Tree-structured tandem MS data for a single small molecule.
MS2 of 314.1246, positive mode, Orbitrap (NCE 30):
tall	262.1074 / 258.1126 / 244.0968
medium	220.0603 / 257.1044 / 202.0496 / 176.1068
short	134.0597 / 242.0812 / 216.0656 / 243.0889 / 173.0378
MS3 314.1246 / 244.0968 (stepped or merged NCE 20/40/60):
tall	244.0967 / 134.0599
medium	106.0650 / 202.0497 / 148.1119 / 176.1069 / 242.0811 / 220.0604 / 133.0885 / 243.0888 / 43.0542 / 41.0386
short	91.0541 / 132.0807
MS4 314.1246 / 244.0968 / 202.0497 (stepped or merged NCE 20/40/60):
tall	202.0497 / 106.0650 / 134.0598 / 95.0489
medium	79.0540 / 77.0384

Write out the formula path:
C15H16N5O3+, minus CH2N4 gives C14H14NO3+, minus C3H6 gives C11H8NO3+
How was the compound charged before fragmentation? [M+H]+. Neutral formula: C15H15N5O3. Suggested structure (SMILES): CC(C)c1ccc2c(c1)c(O)c(C(=O)c1nn[nH]n1)c(=O)n2C.
